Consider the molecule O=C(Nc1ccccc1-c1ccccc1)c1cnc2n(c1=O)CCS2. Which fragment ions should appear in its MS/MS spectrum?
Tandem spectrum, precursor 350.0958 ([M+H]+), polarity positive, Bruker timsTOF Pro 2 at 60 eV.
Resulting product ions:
> 30 % | 113.017 [C4H5N2S+], 181.007 [C7H5N2O2S+], 86.006
5–30 % | 183.005
≤ 5 % | 218.086
